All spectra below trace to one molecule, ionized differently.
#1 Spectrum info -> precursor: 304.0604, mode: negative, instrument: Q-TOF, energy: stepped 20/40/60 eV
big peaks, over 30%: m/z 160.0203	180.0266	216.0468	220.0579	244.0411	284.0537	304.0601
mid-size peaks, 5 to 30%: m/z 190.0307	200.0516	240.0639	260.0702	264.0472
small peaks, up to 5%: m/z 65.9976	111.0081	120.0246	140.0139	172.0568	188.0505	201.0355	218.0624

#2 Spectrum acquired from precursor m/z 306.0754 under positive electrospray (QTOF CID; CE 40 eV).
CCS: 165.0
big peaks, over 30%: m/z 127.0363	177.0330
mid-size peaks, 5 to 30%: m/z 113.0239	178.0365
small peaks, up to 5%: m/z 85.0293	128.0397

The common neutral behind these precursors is 305.0677 from 304.0604 as [M-H]-, 305.0681 from 306.0754 as [M+H]+.
Question: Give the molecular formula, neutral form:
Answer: C13H11F4NO3
Question: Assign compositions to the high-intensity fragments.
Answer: from the [M-H]- precursor, 284.0537 C13H9F3NO3-, 244.0411 C13H7FNO3-, 220.0579 C12H8F2NO-, 216.0468 C12H7FNO2-, 180.0266 C9H4F2NO-
Question: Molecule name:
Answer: 2-{[2,2,2-trifluoro-1-(4-fluorophenyl)ethyl]carbamoyl}cyclopropane-1-carboxylic acid
Question: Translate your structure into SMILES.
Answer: O=C(O)C1CC1C(=O)NC(c1ccc(F)cc1)C(F)(F)F
